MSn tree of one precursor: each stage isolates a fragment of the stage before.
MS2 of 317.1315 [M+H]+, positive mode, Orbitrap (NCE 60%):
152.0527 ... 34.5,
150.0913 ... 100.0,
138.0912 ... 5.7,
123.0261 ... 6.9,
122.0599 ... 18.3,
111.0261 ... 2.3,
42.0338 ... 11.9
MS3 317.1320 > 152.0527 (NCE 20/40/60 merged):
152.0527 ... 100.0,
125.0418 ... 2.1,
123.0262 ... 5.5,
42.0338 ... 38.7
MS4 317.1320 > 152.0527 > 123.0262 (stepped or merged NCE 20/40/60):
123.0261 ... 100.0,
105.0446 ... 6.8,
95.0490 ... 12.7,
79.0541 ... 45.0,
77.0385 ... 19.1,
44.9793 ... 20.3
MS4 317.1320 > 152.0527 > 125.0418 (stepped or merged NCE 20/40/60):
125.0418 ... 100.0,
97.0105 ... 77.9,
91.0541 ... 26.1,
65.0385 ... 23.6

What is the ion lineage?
C17H21N2O2S+ -(C9H11NO2)-> C8H10NS+ -(CH3N)-> C7H7S+
C17H21N2O2S+ -(C9H11NO2)-> C8H10NS+ -(CHN)-> C7H9S+
1. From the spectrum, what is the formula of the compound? C17H20N2O2S
2. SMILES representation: CCOc1ccc(NC(=O)CN2CCc3sccc3C2)cc1
